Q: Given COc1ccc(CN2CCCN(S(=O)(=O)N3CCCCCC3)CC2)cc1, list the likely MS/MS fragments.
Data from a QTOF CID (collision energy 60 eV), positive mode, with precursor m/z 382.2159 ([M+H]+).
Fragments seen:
Abundant [>30%] | 121.0651 [C8H9O+]
Less abundant [5-30%] | 77.0392 [C6H5+],91.0547 [C7H7+]
Low abundance [<5%] | 78.0467 [C6H6+],106.0418
Collision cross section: 189.1
